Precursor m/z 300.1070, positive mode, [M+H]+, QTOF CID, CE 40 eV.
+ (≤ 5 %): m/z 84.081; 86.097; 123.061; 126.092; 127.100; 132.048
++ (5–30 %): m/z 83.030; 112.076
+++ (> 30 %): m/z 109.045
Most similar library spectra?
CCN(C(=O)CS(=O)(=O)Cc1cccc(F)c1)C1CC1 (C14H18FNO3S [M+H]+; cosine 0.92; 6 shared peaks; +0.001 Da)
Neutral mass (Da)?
299.0991
Candidate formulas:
C14H18FNO3S (+1.9 ppm), C15H11F2N5 (+4.9 ppm), C12H18ClN5S (+8.6 ppm); 33 CHNOPSFCl formulas within 10 ppm
From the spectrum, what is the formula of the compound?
C14H18FNO3S
Signature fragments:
109.045 = fluorobenzyl; 84.081 = tetrahydropyridinium (piperidine type)
Which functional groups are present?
amide; sulfone; benzene ring; piperidine; aryl fluoride
Annotation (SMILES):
O=S(=O)(CC(=O)N1CCCCC1)Cc1cccc(F)c1
